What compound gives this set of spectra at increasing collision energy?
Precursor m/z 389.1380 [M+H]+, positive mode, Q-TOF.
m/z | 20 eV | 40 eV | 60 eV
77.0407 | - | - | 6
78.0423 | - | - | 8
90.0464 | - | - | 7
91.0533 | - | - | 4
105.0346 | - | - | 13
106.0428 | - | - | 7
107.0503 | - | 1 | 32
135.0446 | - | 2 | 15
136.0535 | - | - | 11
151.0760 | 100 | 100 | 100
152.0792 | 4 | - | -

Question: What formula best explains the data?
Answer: C19H21ClN4O3
Question: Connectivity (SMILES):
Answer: COc1ccc(Cn2ncc(C)c2NC(=O)c2cc(Cl)cn2C)cc1OC
Question: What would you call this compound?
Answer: 4-chloro-N-{1-[(3,4-dimethoxyphenyl)methyl]-4-methyl-1H-pyrazol-5-yl}-1-methyl-1H-pyrrole-2-carboxamide
